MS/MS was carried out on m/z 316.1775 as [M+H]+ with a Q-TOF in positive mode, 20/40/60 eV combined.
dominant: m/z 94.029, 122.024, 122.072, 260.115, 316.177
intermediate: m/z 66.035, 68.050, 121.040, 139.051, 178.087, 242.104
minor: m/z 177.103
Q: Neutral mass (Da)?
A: 315.1695
Q: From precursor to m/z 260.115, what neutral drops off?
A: C4H8
Q: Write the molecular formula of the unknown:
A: C16H21N5O2
Q: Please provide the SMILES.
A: CCC(C)Oc1cc(C(=O)NCc2nc(C3CC3)n[nH]2)ccn1
Q: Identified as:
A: 2-(butan-2-yloxy)-N-[(3-cyclopropyl-1H-1,2,4-triazol-5-yl)methyl]pyridine-4-carboxamide
